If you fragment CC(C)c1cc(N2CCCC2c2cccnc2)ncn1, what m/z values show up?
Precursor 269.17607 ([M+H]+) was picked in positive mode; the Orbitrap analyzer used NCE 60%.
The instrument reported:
115.05432(43)
117.05740(98)
122.08393(43)
130.06523(100)
132.08087(96)
136.08705(55)
138.10272(23)
150.10277(44)
